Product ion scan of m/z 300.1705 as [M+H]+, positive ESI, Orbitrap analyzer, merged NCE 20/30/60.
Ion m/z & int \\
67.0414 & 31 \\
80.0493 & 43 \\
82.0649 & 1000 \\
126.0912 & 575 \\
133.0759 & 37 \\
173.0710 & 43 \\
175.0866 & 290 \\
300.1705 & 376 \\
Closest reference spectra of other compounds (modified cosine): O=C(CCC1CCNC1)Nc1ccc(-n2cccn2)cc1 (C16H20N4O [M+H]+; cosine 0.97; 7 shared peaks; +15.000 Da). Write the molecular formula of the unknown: C17H21N3O2. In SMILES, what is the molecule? Cc1ncc(-c2ccc(NC(=O)CCC3CCNC3)cc2)o1.
